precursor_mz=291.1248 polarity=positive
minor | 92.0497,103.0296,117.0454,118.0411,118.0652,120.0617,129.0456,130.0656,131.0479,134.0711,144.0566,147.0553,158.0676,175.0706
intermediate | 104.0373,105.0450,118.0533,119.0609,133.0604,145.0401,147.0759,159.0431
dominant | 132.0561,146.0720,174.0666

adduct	[M+H]+
neutral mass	290.1168
formula	C17H14N4O
fragments	174.0666 C9H8N3O+, 146.0720 C8H8N3+, 145.0401 C8H5N2O+, 132.0561 C7H6N3+, 119.0609 C7H7N2+, 118.0533 C7H6N2+, 105.0450 C6H5N2+, 104.0373 C6H4N2+
groups	amide, nitrile, benzene ring, pyridine, alkyne
smiles	c1(N(C)CC(=O)Nc2cccc(C#C)c2)ccc(C#N)nc1
instrument	Bruker timsTOF Pro 2
collision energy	40 eV
ccs	178.1
